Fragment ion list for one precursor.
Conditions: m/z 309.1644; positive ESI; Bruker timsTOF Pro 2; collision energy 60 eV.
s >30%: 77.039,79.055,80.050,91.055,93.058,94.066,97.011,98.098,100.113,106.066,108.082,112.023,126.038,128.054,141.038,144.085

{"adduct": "[M+H]+", "formula": "C16H24N2O2S", "smiles": "CC1CCN(C(=O)CSCc2noc3c2CCCC3)CC1"}
